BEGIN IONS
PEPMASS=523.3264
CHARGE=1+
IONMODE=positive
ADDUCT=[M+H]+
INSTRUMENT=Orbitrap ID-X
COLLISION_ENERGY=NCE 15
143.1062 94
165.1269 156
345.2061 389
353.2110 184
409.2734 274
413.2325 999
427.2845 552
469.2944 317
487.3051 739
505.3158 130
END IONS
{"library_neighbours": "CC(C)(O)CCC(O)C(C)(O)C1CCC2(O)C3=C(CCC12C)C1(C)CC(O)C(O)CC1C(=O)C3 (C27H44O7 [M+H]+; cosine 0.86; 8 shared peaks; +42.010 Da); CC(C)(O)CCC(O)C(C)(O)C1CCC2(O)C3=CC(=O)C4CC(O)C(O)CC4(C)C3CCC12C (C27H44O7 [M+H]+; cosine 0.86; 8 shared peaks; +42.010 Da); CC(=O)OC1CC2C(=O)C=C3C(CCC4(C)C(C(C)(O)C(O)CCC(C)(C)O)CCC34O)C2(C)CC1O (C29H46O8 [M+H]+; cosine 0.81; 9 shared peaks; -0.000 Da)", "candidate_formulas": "C29H46O8 (-0.3 ppm), C33H44ClFN2 (+2.7 ppm), C29H50Cl2F2O (-3.0 ppm), C23H42ClF3N8 (+3.5 ppm); 70 CHNOPSFCl formulas within 5 ppm", "formula": "C29H46O8", "name": "2-O-Acetyl-20-hydroxyecdysone", "smiles": "OC12CCC(C(C)(O)C(O)CCC(C)(C)O)C1(C)CCC1C2=CC(=O)C2CC(O)C(OC(C)=O)CC21C", "reported_from": "Rhaponticum carthamoides"}
